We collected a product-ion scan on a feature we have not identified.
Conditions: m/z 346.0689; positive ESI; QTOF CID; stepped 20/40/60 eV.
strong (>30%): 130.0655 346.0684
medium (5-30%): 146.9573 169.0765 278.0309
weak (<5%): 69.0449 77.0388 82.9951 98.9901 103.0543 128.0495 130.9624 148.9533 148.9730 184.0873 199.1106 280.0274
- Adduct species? [M+H]+
- Formula: C16H15N3O2S2
- Inferred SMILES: O=S(=O)(c1cccs1)N1CC(n2ccnc2)Cc2ccccc21
